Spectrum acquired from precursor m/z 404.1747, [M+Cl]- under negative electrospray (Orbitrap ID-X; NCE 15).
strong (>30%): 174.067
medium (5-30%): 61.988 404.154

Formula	C21H27N3O3
Groups	urea; benzene ring; morpholine
Smiles	O=C(NCc1noc2c1CCCC2)N1CCOC(CCc2ccccc2)C1
